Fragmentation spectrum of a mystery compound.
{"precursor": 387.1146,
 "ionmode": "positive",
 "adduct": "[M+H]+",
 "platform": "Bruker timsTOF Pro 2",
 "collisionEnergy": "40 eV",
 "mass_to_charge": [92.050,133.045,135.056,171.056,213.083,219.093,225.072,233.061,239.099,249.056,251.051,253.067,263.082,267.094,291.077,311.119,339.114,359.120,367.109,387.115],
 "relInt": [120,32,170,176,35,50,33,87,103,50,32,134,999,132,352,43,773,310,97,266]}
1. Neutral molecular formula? C23H15FN2O3
2. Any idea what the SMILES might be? c1ccc(C2c3c(oc4ccccc4c3=O)C(=O)N2c2cc(C)ccn2)c(F)c1
